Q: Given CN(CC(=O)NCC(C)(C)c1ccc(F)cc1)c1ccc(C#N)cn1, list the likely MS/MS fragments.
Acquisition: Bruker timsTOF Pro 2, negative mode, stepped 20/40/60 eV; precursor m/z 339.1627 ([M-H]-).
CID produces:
- Tall (above 30% of base peak): 339.1630 146.0726 103.0308
- Medium (5-30%): 172.0516 157.0282 132.0569 131.0493
CCS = 182.0
